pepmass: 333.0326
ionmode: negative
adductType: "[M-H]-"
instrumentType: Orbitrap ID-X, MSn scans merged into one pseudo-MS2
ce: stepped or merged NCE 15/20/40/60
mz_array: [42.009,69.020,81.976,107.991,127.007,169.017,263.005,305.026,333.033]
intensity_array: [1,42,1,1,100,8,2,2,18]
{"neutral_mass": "334.0404", "formula": "C13H11ClN6OS", "fragments": "169.017 C7H6ClN2O-, 127.007 C5H4ClN2-, 69.020 CHN4-", "smiles": "O=C(CC(c1ccsc1)n1cnnn1)Nc1ccc(Cl)cn1"}
